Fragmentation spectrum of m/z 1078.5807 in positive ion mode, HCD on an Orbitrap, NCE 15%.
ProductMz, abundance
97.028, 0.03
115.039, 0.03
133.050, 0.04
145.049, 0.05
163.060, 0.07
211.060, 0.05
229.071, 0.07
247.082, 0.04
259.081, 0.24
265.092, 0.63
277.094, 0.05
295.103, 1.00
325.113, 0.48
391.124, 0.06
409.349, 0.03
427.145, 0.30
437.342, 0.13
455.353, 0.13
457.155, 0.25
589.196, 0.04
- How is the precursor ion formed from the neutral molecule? [M+NH4]+
- Determine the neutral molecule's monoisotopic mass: 1060.5454
- Elemental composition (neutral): C52H84O22
- Which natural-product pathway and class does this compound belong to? Terpenoids > Triterpenoids > Oleanane triterpenoids
- What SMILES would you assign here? CC1(C)CCC2(C(=O)O)C(O)CC3(C)C(=CCC4C5(C)CCC(OC6OC(COC7OCC(O)C(O)C7OC7OCC(O)C(O)C7O)C(O)C(O)C6OC6OC(CO)C(O)C(O)C6O)C(C)(C)C5CCC43C)C2C1
